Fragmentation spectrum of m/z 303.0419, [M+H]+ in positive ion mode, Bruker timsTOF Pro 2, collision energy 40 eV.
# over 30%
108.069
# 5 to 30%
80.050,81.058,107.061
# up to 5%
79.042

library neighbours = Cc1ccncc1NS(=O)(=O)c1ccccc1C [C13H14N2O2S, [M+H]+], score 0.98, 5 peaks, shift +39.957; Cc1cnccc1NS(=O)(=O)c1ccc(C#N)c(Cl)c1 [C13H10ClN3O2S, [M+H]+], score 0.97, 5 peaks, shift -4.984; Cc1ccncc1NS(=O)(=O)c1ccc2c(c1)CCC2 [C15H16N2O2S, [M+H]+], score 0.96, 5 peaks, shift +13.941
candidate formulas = C16H11ClO4 (+0.1 ppm), C12H9F3N2O2S (+3.1 ppm), C11H11FN2O5S (-8.8 ppm); 70 CHNOPSFCl formulas within 10 ppm
formula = C12H9F3N2O2S
fragments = 108.069 C6H8N2+
name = 3,4,5-trifluoro-N-(4-methylpyridin-3-yl)benzene-1-sulfonamide
smiles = Fc1cc(S(=O)(=O)Nc2cnccc2C)cc(F)c1F
